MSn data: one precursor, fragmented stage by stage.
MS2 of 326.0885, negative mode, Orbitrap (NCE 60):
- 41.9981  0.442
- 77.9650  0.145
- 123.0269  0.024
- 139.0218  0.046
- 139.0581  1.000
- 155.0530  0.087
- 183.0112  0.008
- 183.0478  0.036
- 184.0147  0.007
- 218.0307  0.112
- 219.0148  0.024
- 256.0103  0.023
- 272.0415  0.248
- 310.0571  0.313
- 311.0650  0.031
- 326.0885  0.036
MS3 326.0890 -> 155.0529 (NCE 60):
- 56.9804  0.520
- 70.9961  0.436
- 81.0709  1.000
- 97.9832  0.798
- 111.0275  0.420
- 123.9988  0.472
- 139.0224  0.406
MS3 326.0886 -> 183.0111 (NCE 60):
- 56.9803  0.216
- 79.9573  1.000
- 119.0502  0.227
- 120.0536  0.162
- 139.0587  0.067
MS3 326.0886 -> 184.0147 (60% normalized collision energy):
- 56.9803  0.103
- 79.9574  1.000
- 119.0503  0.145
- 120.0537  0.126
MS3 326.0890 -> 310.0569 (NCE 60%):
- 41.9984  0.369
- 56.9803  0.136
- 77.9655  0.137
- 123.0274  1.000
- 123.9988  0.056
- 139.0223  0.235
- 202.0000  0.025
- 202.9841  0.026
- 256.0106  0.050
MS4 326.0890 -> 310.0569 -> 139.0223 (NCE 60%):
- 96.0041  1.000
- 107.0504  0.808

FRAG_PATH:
C15H20NO3S2- -(CH4)-> C14H16NO3S2-
{"adduct": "[M-H]-", "formula": "C15H21NO3S2", "smiles": "CC(C)(C)c1ccc(S(=O)(=O)NC(=O)C2CC=CCC2)s1"}
